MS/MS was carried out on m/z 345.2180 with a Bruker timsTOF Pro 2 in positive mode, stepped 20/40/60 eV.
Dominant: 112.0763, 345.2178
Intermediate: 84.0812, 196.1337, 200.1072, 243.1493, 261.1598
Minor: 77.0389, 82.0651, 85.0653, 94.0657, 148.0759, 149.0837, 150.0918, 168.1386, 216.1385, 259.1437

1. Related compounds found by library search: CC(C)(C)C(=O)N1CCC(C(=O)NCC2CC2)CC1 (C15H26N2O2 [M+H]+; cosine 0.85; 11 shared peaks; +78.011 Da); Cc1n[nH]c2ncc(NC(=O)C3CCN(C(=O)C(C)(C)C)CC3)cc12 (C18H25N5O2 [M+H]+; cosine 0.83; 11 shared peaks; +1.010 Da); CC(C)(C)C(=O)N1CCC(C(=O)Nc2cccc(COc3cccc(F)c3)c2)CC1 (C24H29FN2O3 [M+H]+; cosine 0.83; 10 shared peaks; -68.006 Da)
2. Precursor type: [M+H]+
3. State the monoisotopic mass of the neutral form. 344.2100
4. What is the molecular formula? C20H28N2O3
5. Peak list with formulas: 243.1493 C15H19N2O+, 200.1072 C13H14NO+, 112.0763 C6H10NO+
6. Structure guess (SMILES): CC(C)(C)C(=O)N1CCC(C(=O)Nc2ccc3c(c2)CCCO3)CC1
